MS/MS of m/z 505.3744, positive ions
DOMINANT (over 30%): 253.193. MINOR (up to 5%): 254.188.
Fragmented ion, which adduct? [2M+H]+
Elemental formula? C14H24N2O2
Instrument: Bruker timsTOF Pro 2
Energy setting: 20 eV
CCS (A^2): 237.0
